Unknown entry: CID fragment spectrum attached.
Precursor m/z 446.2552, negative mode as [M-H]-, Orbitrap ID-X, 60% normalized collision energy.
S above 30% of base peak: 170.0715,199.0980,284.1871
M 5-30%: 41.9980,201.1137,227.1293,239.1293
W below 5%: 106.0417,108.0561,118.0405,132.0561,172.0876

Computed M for [M-H]-: 446.2552 + 1.0073 = 447.2625
Searched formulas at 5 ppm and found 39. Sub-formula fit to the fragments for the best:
C21H34ClN9 -0.2 ppm, 96%
C26H33N5O2 -2.1 ppm, 100%
C24H32F3N5 +3.3 ppm, 96%
C23H34FN5O3 -4.7 ppm, 100%
Candidate C26H33N5O2 preferred (-2.1 ppm, RDBE 13); candidates such as C23H34FN5O3 achieve the same coverage only with more heteroatom kinds.
Interpreting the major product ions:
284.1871 C16H22N5-, loss of C10H10O2
239.1293 C14H15N4-, loss of C12H17NO2
227.1293 C13H15N4-, loss of C13H17NO2
201.1137 C11H13N4-, loss of C15H19NO2
199.0980 C11H11N4-, loss of C15H21NO2
170.0715 C10H8N3-, loss of C16H24N2O2
132.0561 C7H6N3-, loss of C19H26N2O2
118.0405 C6H4N3-, loss of C20H28N2O2
41.9980 CNO-, loss of C25H32N4O; cyanate
Fragments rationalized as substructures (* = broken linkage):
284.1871 *N1CCC2(CC1)Nc1cccnc1N=C2NC1CCCC1
199.0980 *C1=Nc2ncccc2NC12CCN(*)CC2
Our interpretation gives 1-[3'-(CYCLOPENTYLAMINO)-1'H-SPIRO[PIPERIDINE-4,2'-PYRIDO[2,3-B]PYRAZIN]-1-YL]-2-(4-ETHOXYPHENYL)ETHAN-1-ONE (C26H33N5O2): CCOc1ccc(CC(=O)N2CCC3(CC2)Nc2cccnc2N=C3NC2CCCC2)cc1
Any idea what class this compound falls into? Benzenoids > Benzene and substituted derivatives
